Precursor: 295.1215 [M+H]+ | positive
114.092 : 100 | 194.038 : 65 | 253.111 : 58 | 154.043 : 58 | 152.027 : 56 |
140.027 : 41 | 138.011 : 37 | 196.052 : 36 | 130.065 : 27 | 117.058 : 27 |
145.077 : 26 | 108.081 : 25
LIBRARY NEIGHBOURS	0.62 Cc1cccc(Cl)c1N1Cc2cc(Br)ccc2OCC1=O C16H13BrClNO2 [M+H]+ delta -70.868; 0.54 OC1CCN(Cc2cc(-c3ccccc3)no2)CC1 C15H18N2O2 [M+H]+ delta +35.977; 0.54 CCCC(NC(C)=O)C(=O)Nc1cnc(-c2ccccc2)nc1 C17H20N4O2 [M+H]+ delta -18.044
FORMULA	C15H19ClN2O2
GROUPS	lactam; secondary amine; benzene ring; aryl chloride
SMILES	Clc1ccccc1N1CC(NCC2(C)COC2)CC1=O
NAME	1-(2-chlorophenyl)-4-{[(3-methyloxetan-3-yl)methyl]amino}pyrrolidin-2-one
INSTRUMENT	Bruker timsTOF Pro 2
COLLISION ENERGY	40 eV
CCS	167.1
